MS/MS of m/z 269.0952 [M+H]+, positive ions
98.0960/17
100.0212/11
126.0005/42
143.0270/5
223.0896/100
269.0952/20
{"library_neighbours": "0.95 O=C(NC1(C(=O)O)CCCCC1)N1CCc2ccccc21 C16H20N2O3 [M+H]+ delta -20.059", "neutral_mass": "268.0882", "candidate_formulas": "C12H16N2O3S (-0.9 ppm), C10H18FO5P (+1.2 ppm), C7H17ClN6OS (+2.3 ppm); 13 CHNOPSFCl formulas within 5 ppm", "formula": "C12H16N2O3S", "smiles": "Cc1ncsc1C(=O)NC1(C(=O)O)CCCCC1", "instrument": "Orbitrap ID-X", "collision_energy": "NCE 30%"}
